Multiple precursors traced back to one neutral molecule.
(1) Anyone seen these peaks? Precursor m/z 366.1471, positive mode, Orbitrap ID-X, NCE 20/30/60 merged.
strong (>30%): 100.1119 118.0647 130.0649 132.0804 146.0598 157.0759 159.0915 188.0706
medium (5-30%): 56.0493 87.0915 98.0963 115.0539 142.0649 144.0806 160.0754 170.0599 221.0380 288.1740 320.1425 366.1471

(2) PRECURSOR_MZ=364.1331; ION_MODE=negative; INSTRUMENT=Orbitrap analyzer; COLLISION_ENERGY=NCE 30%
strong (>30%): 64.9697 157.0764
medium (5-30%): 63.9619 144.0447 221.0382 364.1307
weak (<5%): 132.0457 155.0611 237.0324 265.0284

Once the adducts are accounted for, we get 365.1398 from 366.1471 as [M+H]+; 365.1404 from 364.1331 as [M-H]-.
{"formula": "C17H23N3O4S", "fragments": "from the [M-H]- precursor, 237.0324 C10H9N2O3S-, 221.0382 C10H9N2O2S-, 157.0764 C10H9N2-, 64.9697 HO2S-, 63.9619 O2S-", "name": "(2R)-3-(1H-indol-3-yl)-2-{[(4-methylpiperidin-1-yl)sulfonyl]amino}propanoic acid", "smiles": "CC1CCN(S(=O)(=O)NC(Cc2c[nH]c3ccccc23)C(=O)O)CC1"}
